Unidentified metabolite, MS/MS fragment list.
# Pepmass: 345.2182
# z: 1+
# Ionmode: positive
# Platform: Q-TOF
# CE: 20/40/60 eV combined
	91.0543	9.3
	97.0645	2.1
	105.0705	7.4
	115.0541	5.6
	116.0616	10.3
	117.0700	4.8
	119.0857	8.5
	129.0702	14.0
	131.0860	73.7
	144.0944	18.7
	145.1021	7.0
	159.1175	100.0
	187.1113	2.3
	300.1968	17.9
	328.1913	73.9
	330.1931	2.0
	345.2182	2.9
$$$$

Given [M+H]+, one obtains M = 345.2182 - 1.0073 = 344.2109 Da.
Considering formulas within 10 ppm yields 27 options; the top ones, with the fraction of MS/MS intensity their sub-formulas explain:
C20H28N2O3 +2.7 ppm, 100%
C14H29N6O2P +5.7 ppm, 95%
C13H25FN8O2 +7.2 ppm, 95%
The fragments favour C20H28N2O3 (+2.7 ppm; RDBE 8).
Fragment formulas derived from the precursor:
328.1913 C20H26NO3+, loss of ammonia (H3N)
300.1968 C19H26NO2+, loss of formamide (or NH3 + CO) (CH3NO)
159.1175 C12H15+, loss of C8H14N2O3
144.0944 C11H12+, loss of C9H17N2O3
131.0860 C10H11+, loss of C10H18N2O3
129.0702 C10H9+, loss of C10H20N2O3
116.0616 C9H8+, loss of C11H21N2O3
Spectrum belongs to 4-({[1-(3,5-dimethylphenyl)cyclobutyl]formamido}methyl)oxane-4-carboxamide (C20H28N2O3); structure given as Cc1cc(C)cc(C2(C(=O)NCC3(C(N)=O)CCOCC3)CCC2)c1.
